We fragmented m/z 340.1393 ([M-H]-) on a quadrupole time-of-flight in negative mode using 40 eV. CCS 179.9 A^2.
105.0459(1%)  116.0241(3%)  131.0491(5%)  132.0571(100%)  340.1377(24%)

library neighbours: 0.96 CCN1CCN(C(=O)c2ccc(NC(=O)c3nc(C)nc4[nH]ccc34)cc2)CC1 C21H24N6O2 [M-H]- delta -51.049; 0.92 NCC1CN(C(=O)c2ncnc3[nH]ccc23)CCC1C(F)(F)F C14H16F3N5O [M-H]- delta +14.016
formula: C15H18F3N5O
fragments: 132.0571 C7H6N3-
smiles: Cc1nc(C(=O)N2CCC(C(F)(F)F)C(CN)C2)c2cc[nH]c2n1
